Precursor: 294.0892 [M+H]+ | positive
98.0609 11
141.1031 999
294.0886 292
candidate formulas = C10H19ClF3NOS (-3.0 ppm), C11H17FNO5P (-3.1 ppm), C11H14F3N3OS (+3.3 ppm), C12H17ClFNO4 (-3.7 ppm), C8H18F2NO6P (-7.0 ppm); 43 CHNOPSFCl formulas within 10 ppm
formula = C11H14F3N3OS
fragments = 141.1031 C7H13N2O+
rdbe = 5
smiles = c1(CN2CCC(C(=O)NC)C2)ncc(C(F)(F)F)s1
instrument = Bruker timsTOF Pro 2
collision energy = 20 eV
ccs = 162.3
